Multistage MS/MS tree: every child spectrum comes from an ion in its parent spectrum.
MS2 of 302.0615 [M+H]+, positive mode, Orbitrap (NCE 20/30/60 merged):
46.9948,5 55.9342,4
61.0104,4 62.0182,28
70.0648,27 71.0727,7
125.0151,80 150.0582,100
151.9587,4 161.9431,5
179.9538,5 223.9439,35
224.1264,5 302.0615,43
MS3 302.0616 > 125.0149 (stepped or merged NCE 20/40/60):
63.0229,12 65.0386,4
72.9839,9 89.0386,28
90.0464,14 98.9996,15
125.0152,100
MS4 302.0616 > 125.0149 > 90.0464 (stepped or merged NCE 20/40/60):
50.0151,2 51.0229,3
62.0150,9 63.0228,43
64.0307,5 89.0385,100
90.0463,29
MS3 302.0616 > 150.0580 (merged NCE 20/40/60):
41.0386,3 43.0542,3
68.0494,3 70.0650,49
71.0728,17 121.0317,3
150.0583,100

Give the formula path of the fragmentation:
C13H17ClNO3S+ -(C6H11NO3S)-> C7H6Cl+ -(Cl)-> C7H6+
C13H17ClNO3S+ -(C8H5ClO)-> C5H12NO2S+
Composition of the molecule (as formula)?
C13H16ClNO3S
Connectivity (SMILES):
CS(=O)(=O)C1CCN(C(=O)Cc2ccccc2Cl)C1
